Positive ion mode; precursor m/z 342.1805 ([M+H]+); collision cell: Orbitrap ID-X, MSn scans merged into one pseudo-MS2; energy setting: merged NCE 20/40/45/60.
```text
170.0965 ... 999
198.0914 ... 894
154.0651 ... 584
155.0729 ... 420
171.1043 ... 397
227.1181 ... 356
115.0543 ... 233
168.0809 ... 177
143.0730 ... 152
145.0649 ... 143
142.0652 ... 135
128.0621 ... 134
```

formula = C19H23N3O3
precursor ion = C19H24N3O3+
fragments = 198.0914 C13H12NO+; 171.1043 C12H13N+; 170.0965 C12H12N+; 155.0729 C11H9N+; 154.0651 C11H8N+
smiles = CCc1nc2ccccc2c(C(=O)NCC(=O)N2CCOCC2)c1C
